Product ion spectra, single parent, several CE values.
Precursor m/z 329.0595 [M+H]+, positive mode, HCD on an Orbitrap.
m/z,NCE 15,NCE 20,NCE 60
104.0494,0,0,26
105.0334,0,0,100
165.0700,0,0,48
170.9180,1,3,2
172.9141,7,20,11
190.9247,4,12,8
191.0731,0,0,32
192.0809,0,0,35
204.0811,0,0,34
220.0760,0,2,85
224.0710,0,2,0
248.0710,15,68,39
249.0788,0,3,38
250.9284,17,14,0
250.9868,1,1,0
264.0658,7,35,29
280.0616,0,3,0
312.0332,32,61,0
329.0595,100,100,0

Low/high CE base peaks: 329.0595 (C16H13N2O4S+) / 105.0334 (C7H5O+).
Question: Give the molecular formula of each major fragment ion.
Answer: 312.0332 C16H10NO4S+; 249.0788 C16H11NO2+; 248.0710 C16H10NO2+; 220.0760 C15H10NO+; 204.0811 C15H10N+; 192.0809 C14H10N+; 191.0731 C14H9N+; 105.0334 C7H5O+
Question: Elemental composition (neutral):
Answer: C16H12N2O4S
Question: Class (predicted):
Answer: Naphthalenes / Naphthoquinones
Question: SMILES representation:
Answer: c1cccc2c1C(=O)C(Nc1ccc(S(N)(=O)=O)cc1)=CC2=O
